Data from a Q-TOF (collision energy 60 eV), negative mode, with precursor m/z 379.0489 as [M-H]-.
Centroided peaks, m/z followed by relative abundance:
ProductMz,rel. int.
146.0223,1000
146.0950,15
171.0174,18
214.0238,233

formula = C16H11F3N4O2S
smiles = COc1ccc(-c2nsc(NC(=O)c3cccnc3C(F)(F)F)n2)cc1
